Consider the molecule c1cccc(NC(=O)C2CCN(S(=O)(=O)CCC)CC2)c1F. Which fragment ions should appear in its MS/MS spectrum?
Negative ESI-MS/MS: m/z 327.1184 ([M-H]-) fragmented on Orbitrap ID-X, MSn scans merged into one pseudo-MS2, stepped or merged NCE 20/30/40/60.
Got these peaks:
44.998 [45] / 50.003 [128] / 61.971 [312] / 63.962 [547] / 78.973 [1000] / 79.981 [736] / 90.035 [158] / 107.017 [88] / 107.038 [201] / 110.041 [868] / 118.030 [138] / 122.028 [505] / 201.103 [738] / 221.109 [344] / 307.112 [67] / 327.118 [216]
